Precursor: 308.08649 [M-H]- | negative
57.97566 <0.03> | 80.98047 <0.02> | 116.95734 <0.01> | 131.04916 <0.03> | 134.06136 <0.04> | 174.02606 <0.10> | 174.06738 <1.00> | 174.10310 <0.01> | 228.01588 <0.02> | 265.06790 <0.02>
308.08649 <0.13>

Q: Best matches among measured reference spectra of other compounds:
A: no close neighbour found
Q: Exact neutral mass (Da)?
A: 309.0936
Q: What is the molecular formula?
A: C17H15N3OS
Q: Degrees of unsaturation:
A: 12
Q: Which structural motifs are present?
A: amide; aniline nitrogen; benzene ring; thiazole
Q: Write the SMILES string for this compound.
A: c1(-c2csc(Nc3ccc(NC(C)=O)cc3)n2)ccccc1
Q: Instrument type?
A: Orbitrap ID-X
Q: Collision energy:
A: NCE 45
